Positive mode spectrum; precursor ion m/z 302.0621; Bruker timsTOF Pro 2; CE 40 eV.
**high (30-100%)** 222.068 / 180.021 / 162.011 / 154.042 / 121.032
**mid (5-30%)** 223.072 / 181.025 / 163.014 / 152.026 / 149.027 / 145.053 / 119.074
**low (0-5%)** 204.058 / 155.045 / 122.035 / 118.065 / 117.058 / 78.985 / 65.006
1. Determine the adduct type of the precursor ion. [M+H]+
2. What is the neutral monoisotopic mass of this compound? 301.0539
3. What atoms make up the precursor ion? C13H17ClNO3S+
4. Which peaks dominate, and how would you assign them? 222.068 C12H13ClNO+; 180.021 C9H7ClNO+; 121.032 C4H9O2S+
5. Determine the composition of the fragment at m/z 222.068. C12H13ClNO+
6. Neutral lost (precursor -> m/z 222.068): CH4O2S
7. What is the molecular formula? C13H16ClNO3S
8. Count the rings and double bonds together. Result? 6
9. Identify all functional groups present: amide, benzene ring, aryl chloride
10. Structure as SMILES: CS(=O)(=O)CCCC(=O)N1CCc2c(Cl)cccc21
